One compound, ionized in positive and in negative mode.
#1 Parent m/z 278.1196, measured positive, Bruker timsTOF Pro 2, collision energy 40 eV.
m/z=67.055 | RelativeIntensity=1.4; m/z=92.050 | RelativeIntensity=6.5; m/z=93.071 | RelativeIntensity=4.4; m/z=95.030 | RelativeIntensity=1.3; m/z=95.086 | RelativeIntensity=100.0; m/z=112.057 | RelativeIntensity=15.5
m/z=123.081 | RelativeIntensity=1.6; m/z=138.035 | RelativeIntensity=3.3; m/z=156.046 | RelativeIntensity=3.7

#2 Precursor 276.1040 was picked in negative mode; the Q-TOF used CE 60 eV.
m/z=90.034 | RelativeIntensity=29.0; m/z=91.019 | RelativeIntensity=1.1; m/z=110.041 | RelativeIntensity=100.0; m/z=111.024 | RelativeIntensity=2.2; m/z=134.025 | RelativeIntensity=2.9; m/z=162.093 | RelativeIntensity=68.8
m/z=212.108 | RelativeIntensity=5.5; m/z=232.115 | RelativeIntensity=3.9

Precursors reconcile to 277.1123 from 278.1196 as [M+H]+, 277.1113 from 276.1040 as [M-H]-.
Formula: C15H16FNO3
Fragments: from the [M-H]- precursor, 232.115 C14H15FNO-, 212.108 C14H14NO-, 110.041 C6H5FN-, 90.034 C6H4N-
Name: 4-{bicyclo[2.2.1]heptane-2-amido}-2-fluorobenzoic acid
Smiles: O=C(O)c1ccc(NC(=O)C2CC3CCC2C3)cc1F
